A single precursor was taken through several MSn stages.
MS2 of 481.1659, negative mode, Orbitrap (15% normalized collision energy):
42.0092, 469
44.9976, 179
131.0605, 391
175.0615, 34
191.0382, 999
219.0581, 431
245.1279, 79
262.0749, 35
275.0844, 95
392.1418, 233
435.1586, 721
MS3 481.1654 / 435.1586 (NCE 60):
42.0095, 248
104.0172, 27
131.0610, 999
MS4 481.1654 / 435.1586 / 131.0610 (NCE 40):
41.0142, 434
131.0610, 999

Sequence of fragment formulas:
C23H25N6O4S-, minus CH2O2 gives C22H23N6O2S-
Fragmented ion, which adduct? [M+HCOO]-
What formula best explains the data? C22H24N6O2S
Class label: Tetrazoles
Proposed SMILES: COc1ccc2c(CCNC(=O)C(C)Sc3nnnn3-c3cccc(C)c3)c[nH]c2c1
